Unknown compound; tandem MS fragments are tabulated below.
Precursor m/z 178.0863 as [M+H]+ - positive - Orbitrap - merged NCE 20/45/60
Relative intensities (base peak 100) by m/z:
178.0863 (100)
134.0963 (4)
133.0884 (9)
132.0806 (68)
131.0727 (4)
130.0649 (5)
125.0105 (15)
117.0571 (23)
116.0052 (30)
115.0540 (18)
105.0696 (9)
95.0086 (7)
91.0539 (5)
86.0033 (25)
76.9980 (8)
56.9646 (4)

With [M+H]+ as the ion type, we get M = 178.0863 - 1.0073 = 177.0790.
At 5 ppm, C10H11NO2 stands as the lone formula (error +0.3 ppm, RDBE 6).
Consistent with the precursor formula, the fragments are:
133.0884 C9H11N+, loss of CHO2
132.0806 C9H10N+, loss of formic acid (or H2O + CO) (CH2O2)
117.0571 C8H7N+, loss of C2H5O2
115.0540 C9H7+, loss of CH5NO2
105.0696 C8H9+, loss of C2H3NO2
These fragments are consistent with 2-(2,3-dihydro-1H-indol-6-yl)acetic acid, C10H11NO2 (c1cc2c(cc1CC(=O)O)NCC2).
